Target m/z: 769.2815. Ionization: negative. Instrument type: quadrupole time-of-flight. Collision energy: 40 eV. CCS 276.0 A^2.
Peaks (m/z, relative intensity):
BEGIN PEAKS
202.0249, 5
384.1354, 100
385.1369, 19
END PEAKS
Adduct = [2M-H]-
Formula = C23H19N3O3
Precursor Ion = C46H37N6O6-
Fragments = 384.1354 C23H18N3O3-, 202.0249 C9H4N3O3-
Smiles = CC(C(=O)Nc1cccc(-c2noc(=O)[nH]2)c1)(c1ccccc1)c1ccccc1
